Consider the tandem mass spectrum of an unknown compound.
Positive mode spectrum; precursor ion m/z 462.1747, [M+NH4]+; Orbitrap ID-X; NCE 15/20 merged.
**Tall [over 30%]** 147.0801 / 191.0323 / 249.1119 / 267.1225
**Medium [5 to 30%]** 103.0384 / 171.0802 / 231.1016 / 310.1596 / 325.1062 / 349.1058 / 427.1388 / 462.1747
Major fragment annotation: 349.1058 C22H18FOS+, 325.1062 C20H18FOS+, 267.1225 C14H19O5+, 249.1119 C14H17O4+, 231.1016 C14H15O3+, 191.0323 C11H8FS+, 171.0802 C12H11O+, 147.0801 C10H11O+. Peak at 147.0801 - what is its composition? C10H11O+. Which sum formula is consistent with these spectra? C24H25FO5S. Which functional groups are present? alcohol, benzene ring, thiophene, aryl fluoride. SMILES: Cc1ccc(C2OC(CO)C(O)C(O)C2O)cc1Cc1ccc(-c2ccc(F)cc2)s1. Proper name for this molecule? Canagliflozin.
